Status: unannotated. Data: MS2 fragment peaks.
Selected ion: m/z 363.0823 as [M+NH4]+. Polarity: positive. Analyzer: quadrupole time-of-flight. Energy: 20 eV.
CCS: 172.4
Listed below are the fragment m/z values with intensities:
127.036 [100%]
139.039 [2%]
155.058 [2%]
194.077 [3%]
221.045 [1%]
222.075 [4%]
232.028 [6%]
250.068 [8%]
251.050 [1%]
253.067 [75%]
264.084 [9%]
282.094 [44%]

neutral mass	345.0482
formula	C14H13F2NO5S
smiles	COC(=O)c1ccc(S(=O)(=O)N(C)Cc2ccc(F)c(F)c2)o1
name	methyl 5-{[(3,4-difluorophenyl)methyl](methyl)sulfamoyl}furan-2-carboxylate
